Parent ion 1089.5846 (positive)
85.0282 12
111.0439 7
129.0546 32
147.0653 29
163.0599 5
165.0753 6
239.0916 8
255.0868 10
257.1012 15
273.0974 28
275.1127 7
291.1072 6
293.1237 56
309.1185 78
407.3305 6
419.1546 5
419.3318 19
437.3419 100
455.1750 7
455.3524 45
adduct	[M+H]+
formula	C54H88O22
class	Prenol lipids / Terpene glycosides
smiles	OCC1OC(OC2C(O)C(CO)OC(OC3CCC4(C)C(CCC5(C)C4C=CC46OCC7(CCC(C)(C)CC74)C(OC4OC(C)C(O)C(O)C4O)CC56C)C3(C)CO)C2OC2OC(C)C(O)C(O)C2O)C(O)C(O)C1O
instrument	Orbitrap ID-X
collision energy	15% (normalized)
